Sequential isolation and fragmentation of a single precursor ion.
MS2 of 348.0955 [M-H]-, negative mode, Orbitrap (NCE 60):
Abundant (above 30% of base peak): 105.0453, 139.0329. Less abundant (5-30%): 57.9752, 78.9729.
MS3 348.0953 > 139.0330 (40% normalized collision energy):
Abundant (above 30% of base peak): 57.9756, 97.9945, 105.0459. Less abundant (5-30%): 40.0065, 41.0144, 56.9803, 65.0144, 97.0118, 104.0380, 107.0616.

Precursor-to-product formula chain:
C15H18N5OS2- -(C9H11N3OS)-> C6H7N2S-
Q: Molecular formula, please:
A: C15H19N5OS2
Q: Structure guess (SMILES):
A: O=C(Nc1nc(C2CC2)cs1)NC1CCN(c2nccs2)CC1
